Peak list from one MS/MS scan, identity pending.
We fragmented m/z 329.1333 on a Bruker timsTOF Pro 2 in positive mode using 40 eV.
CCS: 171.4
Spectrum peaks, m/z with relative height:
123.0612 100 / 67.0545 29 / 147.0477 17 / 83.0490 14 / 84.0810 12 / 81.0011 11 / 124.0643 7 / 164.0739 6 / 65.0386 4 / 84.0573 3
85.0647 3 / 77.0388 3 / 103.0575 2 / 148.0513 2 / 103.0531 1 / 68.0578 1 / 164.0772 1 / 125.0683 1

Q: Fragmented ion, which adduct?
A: [M+H]+
Q: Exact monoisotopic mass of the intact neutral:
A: 328.1257
Q: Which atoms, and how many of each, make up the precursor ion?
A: C15H22FN2O3S+
Q: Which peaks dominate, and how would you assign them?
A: 147.0477 C6H11O2S+, 123.0612 C8H8F+, 84.0810 C5H10N+, 83.0490 C5H7O+, 67.0545 C5H7+
Q: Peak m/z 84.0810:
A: C5H10N+
Q: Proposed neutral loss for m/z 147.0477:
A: C9H11FN2O
Q: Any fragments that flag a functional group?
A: 77.0388 = phenyl
Q: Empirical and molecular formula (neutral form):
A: C15H21FN2O3S
Q: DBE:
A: 6
Q: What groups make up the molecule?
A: urea, benzene ring, aryl fluoride
Q: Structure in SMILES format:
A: CS(=O)(=O)CC1(CNC(=O)NCc2ccc(C)c(F)c2)CC1
